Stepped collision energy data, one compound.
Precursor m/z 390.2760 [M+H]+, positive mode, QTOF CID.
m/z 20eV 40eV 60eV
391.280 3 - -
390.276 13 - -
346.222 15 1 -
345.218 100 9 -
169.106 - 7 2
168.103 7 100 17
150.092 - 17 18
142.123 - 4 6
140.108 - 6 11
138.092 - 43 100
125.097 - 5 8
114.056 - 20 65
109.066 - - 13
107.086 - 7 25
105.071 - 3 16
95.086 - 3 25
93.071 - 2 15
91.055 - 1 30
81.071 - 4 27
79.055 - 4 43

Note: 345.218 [C20H29N2O3+] is the top peak at low CE, replaced by 138.092 [C8H12NO+] once the energy is high.
1. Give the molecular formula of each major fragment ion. 345.218 C20H29N2O3+, 168.103 C9H14NO2+, 150.092 C9H12NO+, 140.108 C8H14NO+, 138.092 C8H12NO+, 109.066 C7H9O+, 107.086 C8H11+, 105.071 C8H9+
2. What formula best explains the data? C22H35N3O3
3. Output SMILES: c1cc(C(CNC(=O)N2CCC3(CCCOC3)C2)N(C)C)ccc1OC(C)C
